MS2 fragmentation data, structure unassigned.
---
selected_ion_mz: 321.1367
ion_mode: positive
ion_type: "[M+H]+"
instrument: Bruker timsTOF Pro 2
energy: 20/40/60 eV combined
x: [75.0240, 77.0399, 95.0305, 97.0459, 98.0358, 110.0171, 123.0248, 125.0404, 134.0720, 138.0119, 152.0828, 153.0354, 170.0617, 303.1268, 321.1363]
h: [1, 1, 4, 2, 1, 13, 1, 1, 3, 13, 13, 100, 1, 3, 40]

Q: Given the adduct [M+H]+, what is the neutral mass? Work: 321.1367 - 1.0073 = 320.1294 Da.
Accurate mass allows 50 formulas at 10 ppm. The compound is C15H17FN4O3 (+3.0 ppm, 9 rings plus double bonds).
Observed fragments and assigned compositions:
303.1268 C15H16FN4O2+, loss of water (H2O)
153.0354 C8H6FO2+, loss of C7H12N4O
95.0305 C6H4F+, loss of C9H14N4O3
Fragment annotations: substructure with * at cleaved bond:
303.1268 *C(CCC(*)c1ncn[nH]1)CNC(=O)c1c(F)cccc1OC
153.0354 *C(=O)c1c(F)cccc1OC
95.0305 *c1cccc(F)c1*
Assigned: 2-fluoro-6-methoxy-N-{[(2R,5S)-5-(1H-1,2,4-triazol-5-yl)oxolan-2-yl]methyl}benzamide / C15H17FN4O3 / COc1cccc(F)c1C(=O)NCC1CCC(c2ncn[nH]2)O1
